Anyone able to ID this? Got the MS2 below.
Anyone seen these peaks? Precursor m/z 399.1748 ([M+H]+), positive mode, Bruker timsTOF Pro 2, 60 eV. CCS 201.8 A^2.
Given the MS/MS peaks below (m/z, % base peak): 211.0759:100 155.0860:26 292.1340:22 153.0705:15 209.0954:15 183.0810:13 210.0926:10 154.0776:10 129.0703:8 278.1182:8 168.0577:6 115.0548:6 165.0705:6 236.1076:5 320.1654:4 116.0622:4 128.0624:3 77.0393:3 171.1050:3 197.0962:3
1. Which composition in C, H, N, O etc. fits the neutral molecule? C22H26N2O3S
2. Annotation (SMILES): Cc1cc(Oc2ccccc2)ccc1C(=O)N1CCCC12CCCS(=N)(=O)C2
